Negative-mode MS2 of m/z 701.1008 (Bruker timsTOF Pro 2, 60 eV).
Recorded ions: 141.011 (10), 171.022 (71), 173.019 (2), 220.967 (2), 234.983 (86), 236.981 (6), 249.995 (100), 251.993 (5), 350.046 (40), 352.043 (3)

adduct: [2M-H]-
neutral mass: 351.0543
formula: C13H18ClNO6S
fragments: 249.995 C8H9ClNO4S-; 171.022 C8H8ClO2-; 141.011 C7H6ClO-
smiles: COc1cc(OC)c(S(=O)(=O)NC(C(=O)O)C(C)C)cc1Cl
